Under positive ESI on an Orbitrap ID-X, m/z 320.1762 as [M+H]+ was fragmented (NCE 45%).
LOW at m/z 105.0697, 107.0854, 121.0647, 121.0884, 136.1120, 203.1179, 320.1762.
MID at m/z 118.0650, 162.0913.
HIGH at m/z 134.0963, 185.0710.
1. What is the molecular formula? C20H21N3O
2. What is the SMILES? Cc1ccc(N(C)C(=O)c2cnn(-c3ccccc3)c2C)c(C)c1
